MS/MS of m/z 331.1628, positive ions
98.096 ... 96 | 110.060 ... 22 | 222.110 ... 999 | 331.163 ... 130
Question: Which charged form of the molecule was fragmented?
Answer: [M+H]+
Question: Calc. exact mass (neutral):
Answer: 330.1555
Question: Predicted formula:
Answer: C16H21F3N2O2
Question: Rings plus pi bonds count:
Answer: 6
Question: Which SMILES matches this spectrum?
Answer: Cc1cccnc1OCC1CCN(C(=O)CCC(F)(F)F)CC1
Question: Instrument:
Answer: Orbitrap ID-X
Question: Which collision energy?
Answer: NCE 15
